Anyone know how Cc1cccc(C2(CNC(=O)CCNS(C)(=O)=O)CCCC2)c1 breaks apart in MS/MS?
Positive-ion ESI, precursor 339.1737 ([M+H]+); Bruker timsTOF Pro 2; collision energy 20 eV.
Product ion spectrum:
Peak m/z:
81.0703 105.0703 108.0118 150.0228 167.0492 173.1332 190.1599 247.1117 339.1746
Int.:
2 27 4 17 26 27 18 2 100
